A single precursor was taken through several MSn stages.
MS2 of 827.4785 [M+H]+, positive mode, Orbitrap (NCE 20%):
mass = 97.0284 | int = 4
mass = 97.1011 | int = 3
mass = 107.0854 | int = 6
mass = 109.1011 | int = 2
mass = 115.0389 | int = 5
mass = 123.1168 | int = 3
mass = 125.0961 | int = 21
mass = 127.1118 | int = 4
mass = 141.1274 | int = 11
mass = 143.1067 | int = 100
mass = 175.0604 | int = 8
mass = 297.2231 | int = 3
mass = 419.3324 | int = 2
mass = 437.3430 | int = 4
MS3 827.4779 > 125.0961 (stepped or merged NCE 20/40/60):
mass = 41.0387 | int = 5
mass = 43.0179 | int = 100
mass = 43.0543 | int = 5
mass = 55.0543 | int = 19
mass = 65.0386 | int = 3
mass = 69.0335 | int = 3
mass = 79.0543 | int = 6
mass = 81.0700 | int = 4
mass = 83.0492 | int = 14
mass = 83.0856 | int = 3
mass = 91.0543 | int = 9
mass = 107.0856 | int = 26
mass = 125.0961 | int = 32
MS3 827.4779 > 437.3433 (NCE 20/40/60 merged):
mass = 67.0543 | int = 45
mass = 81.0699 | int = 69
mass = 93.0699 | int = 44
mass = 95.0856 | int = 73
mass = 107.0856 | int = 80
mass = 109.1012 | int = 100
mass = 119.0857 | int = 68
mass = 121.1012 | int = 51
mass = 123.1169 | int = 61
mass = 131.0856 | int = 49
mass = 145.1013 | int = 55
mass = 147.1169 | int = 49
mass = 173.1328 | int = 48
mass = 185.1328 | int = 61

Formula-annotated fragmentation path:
C43H71O15+ -(C35H58O14)-> C8H13O+
C43H71O15+ -(C13H26O13)-> C30H45O2+
{"formula": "C43H70O15", "name": "Isoastragaloside II", "smiles": "C1C23CCC(OC4OCC(O)C(OC(C)=O)C4O)C(C)(C)C2C(OC2OC(CO)C(O)C(O)C2O)CC2C4(C)CC(O)C(C5(C)CCC(C(C)(C)O)O5)C4(C)CCC123", "reported_from": "Astragalus mongholicus, Astragalus membranaceus and others"}
